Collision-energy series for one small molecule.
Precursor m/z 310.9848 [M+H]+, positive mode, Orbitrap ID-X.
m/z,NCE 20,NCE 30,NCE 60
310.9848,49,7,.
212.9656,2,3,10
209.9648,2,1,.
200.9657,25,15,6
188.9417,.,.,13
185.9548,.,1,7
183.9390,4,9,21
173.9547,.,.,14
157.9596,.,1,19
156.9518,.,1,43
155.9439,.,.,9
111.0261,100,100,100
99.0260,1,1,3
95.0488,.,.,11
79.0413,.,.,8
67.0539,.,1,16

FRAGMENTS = 200.9657 C6H6BrN2O+, 183.9390 C6H3BrNO+, 157.9596 C5H5BrN+, 156.9518 C5H4BrN+, 111.0261 C6H7S+
FORMULA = C12H11BrN2OS
SMILES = O=C(NCCc1cccs1)c1cncc(Br)c1
